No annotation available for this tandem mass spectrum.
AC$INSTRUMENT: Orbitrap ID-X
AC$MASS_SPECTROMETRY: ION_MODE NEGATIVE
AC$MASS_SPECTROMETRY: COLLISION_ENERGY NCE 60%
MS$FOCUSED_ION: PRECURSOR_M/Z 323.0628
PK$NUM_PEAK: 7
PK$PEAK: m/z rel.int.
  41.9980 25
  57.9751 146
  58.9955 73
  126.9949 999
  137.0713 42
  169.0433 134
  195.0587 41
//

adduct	[M-H]-
formula	C15H17ClN2O2S
smiles	CCCc1cc(=O)nc(SCCOc2ccc(Cl)cc2)[nH]1
